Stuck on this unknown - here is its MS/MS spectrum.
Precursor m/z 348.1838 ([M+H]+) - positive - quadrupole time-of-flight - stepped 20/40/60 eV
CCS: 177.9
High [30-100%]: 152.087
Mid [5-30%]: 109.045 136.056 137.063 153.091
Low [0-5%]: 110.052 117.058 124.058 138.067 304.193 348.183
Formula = C17H22FN5O2
Smiles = CN(C)c1ccc(F)cc1CN1CCCC(n2cc(C(=O)O)nn2)C1
